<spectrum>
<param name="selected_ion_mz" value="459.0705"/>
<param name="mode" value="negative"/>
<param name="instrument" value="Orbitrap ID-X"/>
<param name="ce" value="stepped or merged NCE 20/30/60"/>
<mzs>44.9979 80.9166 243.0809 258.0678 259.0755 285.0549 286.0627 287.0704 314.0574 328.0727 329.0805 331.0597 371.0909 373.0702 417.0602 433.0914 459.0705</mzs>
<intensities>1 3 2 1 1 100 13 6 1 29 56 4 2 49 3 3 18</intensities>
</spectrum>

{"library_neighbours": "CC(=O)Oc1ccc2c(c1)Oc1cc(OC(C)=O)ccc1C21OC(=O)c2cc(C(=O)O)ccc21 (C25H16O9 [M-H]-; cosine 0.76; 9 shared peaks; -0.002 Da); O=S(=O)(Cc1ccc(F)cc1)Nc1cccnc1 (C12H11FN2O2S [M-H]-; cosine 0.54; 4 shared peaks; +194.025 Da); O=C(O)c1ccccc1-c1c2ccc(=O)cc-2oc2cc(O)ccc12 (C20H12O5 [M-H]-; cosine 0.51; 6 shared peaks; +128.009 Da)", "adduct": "[M-H]-", "formula": "C25H16O9", "fragments": "417.0602 C23H13O8-, 373.0702 C22H13O6-, 331.0597 C20H11O5-, 329.0805 C21H13O4-, 328.0727 C21H12O4-", "class": "Organoheterocyclic compounds > Benzopyrans > 1-benzopyrans", "smiles": "CC(=O)Oc1ccc2c(c1)Oc1cc(OC(C)=O)ccc1C21OC(=O)c2ccc(C(=O)O)cc21", "name": "6-Carboxyfluorescein diacetate"}
